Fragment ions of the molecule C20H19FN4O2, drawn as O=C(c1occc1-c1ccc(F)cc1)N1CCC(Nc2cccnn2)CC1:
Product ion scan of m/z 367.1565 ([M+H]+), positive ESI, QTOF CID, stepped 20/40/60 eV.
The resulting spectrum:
mzs: [96.057, 133.046, 161.040, 189.036, 205.109, 272.109, 367.157]
intensities: [50, 272, 79, 999, 167, 47, 666]
CCS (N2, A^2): 176.3
